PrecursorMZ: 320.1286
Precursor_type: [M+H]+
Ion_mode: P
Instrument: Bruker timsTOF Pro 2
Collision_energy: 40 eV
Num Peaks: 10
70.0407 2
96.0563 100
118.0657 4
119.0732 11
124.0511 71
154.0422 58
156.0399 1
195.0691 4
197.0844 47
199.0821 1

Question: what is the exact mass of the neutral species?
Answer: 319.1200
Question: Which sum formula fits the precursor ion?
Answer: C15H19ClN5O+
Question: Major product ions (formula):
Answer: 154.0422 C8H9ClN+; 124.0511 C5H6N3O+; 96.0563 C4H6N3+
Question: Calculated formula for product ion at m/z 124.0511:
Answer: C5H6N3O+
Question: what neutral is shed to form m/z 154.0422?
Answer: C7H10N4O
Question: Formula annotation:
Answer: C15H18ClN5O
Question: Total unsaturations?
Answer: 9
Question: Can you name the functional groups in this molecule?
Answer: amide, aniline nitrogen, benzene ring, piperazine, aryl chloride
Question: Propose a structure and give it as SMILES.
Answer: O=C(CCc1nnc[nH]1)N1CCN(c2ccccc2Cl)CC1
